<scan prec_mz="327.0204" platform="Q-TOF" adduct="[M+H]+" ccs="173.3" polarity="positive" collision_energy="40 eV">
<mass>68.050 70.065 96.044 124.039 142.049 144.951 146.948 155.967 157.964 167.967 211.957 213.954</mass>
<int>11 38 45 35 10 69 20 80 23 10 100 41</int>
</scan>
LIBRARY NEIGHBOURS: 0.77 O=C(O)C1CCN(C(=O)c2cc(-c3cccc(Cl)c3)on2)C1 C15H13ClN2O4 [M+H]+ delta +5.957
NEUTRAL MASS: 326.0128
FORMULA: C13H11ClN2O4S
DIAGNOSTIC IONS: 70.065 = pyrrolinium (proline/pyrrolidine immonium)
SMILES: O=C(O)C1CCN(C(=O)c2cc(-c3ccc(Cl)s3)on2)C1
